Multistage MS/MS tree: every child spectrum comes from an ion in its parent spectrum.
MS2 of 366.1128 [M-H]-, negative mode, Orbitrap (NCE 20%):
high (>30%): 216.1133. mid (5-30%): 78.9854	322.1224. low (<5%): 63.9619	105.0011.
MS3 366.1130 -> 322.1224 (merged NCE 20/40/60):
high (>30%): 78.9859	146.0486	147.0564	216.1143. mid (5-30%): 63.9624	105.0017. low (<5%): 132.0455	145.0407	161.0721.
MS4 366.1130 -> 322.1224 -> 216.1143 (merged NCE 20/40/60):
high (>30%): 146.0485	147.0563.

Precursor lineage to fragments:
C16H20N3O5S- -(CO2)-> C15H20N3O3S- -(C3H6O2S)-> C12H14N3O-
{"formula": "C16H21N3O5S", "smiles": "Cc1ccc2oc(N3CCN(CCS(=O)(=O)CC(=O)O)CC3)nc2c1"}
